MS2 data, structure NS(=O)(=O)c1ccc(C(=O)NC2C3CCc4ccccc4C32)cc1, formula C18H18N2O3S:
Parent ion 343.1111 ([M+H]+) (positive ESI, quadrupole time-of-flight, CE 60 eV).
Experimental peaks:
| Peak m/z | rel_int (%) | assignment |
| :-: | :-: | :-: |
| 75.024 | 20 | C6H3+ |
| 92.050 | 6 | C6H6N+ |
| 93.034 | 7 | C6H5O+ |
| 115.055 | 13 | C9H7+ |
| 120.045 | 10 | C7H6NO+ |
| 121.029 | 11 |  |
| 127.055 | 21 | C10H7+ |
| 128.062 | 100 | C10H8+ |
| 138.985 | 7 | C6H3O2S+ |
| 141.070 | 4 | C11H9+ |
| 143.086 | 12 | C11H11+ |
| 184.009 | 10 |  |
Collision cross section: 267.6
